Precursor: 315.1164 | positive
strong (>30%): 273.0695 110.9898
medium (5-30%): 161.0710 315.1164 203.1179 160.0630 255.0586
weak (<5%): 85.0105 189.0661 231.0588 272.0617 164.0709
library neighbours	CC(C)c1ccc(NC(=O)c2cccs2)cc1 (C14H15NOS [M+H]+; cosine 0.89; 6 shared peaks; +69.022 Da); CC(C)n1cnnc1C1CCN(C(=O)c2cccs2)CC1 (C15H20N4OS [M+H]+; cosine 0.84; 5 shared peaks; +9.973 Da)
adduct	[M+H]+
candidate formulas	C15H12F2N6 (-0.1 ppm), C17H18N2O2S (+0.7 ppm), C12H13F3N6O (-3.7 ppm); 26 CHNOPSFCl formulas within 5 ppm
formula	C17H18N2O2S
precursor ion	C17H19N2O2S+
neutral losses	C3H6 (propene) to 273.0695
groups	amide, lactam, benzene ring, thiophene
smiles	N(C(=O)c1cccs1)c1ccc2c(c1)CCC(=O)N2CCC
instrument	Orbitrap ID-X
collision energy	NCE 45
